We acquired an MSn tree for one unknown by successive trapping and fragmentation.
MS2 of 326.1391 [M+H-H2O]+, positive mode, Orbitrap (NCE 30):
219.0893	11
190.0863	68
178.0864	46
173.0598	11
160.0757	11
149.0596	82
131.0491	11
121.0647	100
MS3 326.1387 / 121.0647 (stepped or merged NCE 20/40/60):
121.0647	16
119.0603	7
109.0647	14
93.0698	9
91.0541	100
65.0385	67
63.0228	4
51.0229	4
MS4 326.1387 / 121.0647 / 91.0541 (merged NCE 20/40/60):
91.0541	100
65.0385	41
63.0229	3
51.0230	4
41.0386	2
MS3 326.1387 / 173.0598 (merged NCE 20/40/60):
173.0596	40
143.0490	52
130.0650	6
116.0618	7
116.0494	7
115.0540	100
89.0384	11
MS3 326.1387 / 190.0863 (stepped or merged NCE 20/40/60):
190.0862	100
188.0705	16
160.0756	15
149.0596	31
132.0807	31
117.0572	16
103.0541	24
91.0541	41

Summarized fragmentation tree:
C19H20NO4+, minus C11H11NO3 gives C8H9O+, minus CH2O gives C7H7+
C19H20NO4+, minus C8H11NO2 gives C11H9O2+
C19H20NO4+, minus C8H8O2 gives C11H12NO2+
{"formula": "C19H21NO5", "smiles": "Cc1ccccc1OCC(=O)NCC(C)(O)c1ccc2c(c1)OCO2"}
